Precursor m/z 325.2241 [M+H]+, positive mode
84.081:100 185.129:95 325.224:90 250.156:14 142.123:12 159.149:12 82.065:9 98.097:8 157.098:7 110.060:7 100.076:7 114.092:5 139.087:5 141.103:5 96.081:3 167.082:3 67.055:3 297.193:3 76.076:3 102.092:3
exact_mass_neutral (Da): 324.2161. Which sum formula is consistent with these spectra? C16H28N4O3. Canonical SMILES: Cc1noc(C(C)C)c1NC(=O)N1CCC(N(C)CCO)C1C. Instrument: Bruker timsTOF Pro 2. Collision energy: stepped 20/40/60 eV. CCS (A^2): 180.7.
